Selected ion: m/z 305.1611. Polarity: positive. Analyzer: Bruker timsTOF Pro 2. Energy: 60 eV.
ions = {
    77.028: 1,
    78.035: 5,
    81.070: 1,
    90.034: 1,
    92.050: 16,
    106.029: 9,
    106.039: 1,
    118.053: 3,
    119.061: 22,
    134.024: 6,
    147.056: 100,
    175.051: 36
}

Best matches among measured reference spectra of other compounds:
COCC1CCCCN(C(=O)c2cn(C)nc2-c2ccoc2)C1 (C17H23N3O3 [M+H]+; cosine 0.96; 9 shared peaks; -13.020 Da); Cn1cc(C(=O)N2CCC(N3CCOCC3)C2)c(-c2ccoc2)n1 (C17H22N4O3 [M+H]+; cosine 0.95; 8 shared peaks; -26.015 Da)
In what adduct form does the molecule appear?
[M+H]+
Formula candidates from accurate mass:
C15H20N4O3 (+0.9 ppm), C9H21N8O2P (+4.3 ppm), C13H19F3N4O (+9.0 ppm), C11H16N10O (+9.8 ppm); 21 CHNOPSFCl formulas within 10 ppm
Which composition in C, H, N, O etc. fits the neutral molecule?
C15H20N4O3
Annotated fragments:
175.051 C9H7N2O2+, 147.056 C8H7N2O+, 119.061 C7H7N2+, 118.053 C7H6N2+, 78.035 C5H4N+
Deduced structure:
CN1CCOC(CNC(=O)c2cn(C)nc2-c2ccoc2)C1
